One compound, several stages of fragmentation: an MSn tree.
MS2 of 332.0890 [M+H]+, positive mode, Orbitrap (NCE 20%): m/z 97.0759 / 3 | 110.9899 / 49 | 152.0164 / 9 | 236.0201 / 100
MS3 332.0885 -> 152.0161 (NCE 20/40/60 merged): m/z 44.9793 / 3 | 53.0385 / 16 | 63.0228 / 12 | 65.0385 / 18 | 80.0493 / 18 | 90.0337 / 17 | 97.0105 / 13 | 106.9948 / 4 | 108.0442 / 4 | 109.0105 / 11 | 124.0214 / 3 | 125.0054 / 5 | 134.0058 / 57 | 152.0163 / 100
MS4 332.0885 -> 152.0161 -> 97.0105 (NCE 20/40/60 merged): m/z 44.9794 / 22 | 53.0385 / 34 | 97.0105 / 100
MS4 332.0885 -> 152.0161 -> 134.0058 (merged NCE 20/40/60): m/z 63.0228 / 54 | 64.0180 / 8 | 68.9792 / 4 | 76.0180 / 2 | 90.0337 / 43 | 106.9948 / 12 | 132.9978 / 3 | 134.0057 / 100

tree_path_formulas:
C16H18N3OS2+ -(C9H12N2S)-> C7H6NOS+ -(C2HNO)-> C5H5S+
C16H18N3OS2+ -(C9H12N2S)-> C7H6NOS+ -(H2O)-> C7H4NS+
Formula	C16H17N3OS2
Smiles	Cc1cc(C)n(C(CNC(=O)c2cccs2)c2cccs2)n1
